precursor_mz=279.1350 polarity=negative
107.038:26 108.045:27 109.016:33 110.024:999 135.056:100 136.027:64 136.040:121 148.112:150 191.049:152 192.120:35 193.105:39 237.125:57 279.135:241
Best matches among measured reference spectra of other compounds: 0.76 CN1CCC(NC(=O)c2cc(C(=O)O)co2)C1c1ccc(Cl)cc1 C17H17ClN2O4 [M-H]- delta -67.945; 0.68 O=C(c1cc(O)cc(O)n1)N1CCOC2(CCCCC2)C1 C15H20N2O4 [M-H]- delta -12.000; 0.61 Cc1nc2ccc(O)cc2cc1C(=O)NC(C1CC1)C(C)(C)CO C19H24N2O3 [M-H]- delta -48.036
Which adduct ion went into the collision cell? [M-H]-
Identify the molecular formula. C14H20N2O4
Which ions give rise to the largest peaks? 237.125 C12H17N2O3-, 136.027 C6H4N2O2-, 135.056 C7H7N2O-, 110.024 C5H4NO2-, 109.016 C5H3NO2-
Identify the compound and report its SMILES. CC(C)CC1COCCN1C(=O)c1cc(O)cc(O)n1
Instrument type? Bruker timsTOF Pro 2
CE: 40 eV
Collision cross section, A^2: 185.5
